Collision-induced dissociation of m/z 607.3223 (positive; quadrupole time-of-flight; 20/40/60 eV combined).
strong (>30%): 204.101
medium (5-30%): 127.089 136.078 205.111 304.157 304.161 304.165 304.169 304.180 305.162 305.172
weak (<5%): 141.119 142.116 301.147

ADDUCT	[2M+H]+
FORMULA	C16H21N3O3
PRECURSOR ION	C32H43N6O6+
FRAGMENTS	304.165 C16H22N3O3+, 204.101 C12H14NO2+
SMILES	C=CCNC(=O)NC(C)c1ccc2c(c1)OC(CC)C(=O)N2
